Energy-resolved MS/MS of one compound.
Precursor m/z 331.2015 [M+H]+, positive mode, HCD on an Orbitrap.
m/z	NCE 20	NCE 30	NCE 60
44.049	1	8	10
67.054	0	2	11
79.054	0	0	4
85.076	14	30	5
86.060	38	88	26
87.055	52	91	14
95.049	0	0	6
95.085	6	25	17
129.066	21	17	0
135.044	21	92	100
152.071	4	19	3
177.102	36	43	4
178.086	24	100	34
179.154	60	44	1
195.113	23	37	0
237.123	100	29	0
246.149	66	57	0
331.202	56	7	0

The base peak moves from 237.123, C12H17N2O3+, at the lowest energy to 135.044, C8H7O2+, at the highest.
Q: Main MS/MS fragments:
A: 246.149 C15H20NO2+; 237.123 C12H17N2O3+; 195.113 C10H15N2O2+; 179.154 C11H19N2+; 178.086 C10H12NO2+; 177.102 C10H13N2O+; 152.071 C8H10NO2+; 135.044 C8H7O2+
Q: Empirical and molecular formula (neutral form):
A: C19H26N2O3
Q: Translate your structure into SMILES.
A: CC(=O)N1CCN(C(=O)c2occ3c2CCC3)CC12CCCCC2
